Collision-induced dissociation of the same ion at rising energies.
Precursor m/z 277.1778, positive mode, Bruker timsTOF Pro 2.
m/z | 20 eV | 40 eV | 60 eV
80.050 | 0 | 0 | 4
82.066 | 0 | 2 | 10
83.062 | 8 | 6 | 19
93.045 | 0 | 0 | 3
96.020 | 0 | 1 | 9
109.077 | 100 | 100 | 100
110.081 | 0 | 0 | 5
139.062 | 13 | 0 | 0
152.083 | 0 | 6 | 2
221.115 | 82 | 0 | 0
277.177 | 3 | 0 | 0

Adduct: [M+H]+
Fragments: 221.115 C9H13N6O+, 139.062 C5H7N4O+, 109.077 C6H9N2+
Formula: C13H20N6O
Smiles: Cc1nn(C(C)(C)C)cc1C(C)NC(=O)c1c[nH]nn1
Name: N-[1-(1-tert-butyl-3-methyl-1H-pyrazol-4-yl)ethyl]-1H-1,2,3-triazole-4-carboxamide
